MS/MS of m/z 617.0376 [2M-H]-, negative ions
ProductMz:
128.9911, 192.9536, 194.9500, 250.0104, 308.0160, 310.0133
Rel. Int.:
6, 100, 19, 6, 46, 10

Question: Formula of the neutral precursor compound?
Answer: C11H13ClFNO4S
Question: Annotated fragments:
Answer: 128.9911 C6H3ClF-
Question: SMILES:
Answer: CCCN(CC(=O)O)S(=O)(=O)c1ccc(F)c(Cl)c1
Question: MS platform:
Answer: Bruker timsTOF Pro 2
Question: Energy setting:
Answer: 40 eV
Question: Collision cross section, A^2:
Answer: 239.0
